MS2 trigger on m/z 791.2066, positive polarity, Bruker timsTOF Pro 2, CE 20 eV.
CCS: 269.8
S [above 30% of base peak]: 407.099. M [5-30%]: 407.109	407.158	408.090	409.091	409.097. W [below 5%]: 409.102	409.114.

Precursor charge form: [2M+Na]+
Formula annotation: C19H20N4OS2
